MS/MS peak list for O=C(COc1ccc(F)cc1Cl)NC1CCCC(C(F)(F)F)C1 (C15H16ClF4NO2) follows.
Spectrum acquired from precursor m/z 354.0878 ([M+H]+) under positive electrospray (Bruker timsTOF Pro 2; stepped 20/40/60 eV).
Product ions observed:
95.030/12
109.046/5
111.061/6
128.991/16 "C6H3ClF+"
131.006/10 "C6H5ClF+"
131.067/5 "C7H9F2+"
159.002/61
204.023/38
208.096/7 "C9H13F3NO+"
209.102/6 "C9H14F3NO+"
354.089/100 "C15H17ClF4NO2+"
CCS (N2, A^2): 177.2
